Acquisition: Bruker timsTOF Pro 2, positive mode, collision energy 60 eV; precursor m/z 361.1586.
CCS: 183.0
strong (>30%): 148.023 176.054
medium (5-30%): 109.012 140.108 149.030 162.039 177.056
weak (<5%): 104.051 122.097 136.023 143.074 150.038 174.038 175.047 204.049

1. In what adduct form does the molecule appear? [M+H]+
2. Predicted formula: C19H24N2O3S
3. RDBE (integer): 9
4. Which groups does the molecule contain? carboxylic acid; amide; benzene ring; piperidine; thiazole
5. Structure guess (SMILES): O=C(O)CCC1CCCCN1C(=O)CCCc1nc2ccccc2s1
6. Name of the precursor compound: 3-{1-[4-(1,3-benzothiazol-2-yl)butanoyl]piperidin-2-yl}propanoic acid
